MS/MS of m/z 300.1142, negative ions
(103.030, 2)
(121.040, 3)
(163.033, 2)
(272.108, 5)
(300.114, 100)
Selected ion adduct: [M-H]-
Monoisotopic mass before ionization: 301.1215
Formula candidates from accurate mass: C19H15N3O (-0.1 ppm), C10H21ClFN3O4 (+3.4 ppm), C8H18ClF2N7O (-4.9 ppm); 18 CHNOPSFCl formulas within 5 ppm
Which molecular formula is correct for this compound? C19H15N3O
Formula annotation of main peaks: 121.040 C6H5N2O-
Identify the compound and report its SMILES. O=C(NN=Cc1ccc2c3c(cccc13)CC2)c1cccnc1
Instrument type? Orbitrap ID-X
Energy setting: NCE 20%
